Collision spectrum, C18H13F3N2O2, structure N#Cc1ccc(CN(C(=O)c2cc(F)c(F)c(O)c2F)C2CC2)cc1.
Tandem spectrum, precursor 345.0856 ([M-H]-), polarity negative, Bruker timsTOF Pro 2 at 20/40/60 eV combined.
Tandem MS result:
mz:97.9982 ab:53
mz:118.0039 ab:57 (C5HF3-)
mz:125.9923 ab:50
mz:139.0004 ab:39 (C7HF2O-)
mz:145.9989 ab:301 (C6HF3O-)
mz:161.0285 ab:91
mz:325.0802 ab:81 (C18H11F2N2O2-)
mz:345.0861 ab:999 (C18H12F3N2O2-)
CCS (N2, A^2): 179.1
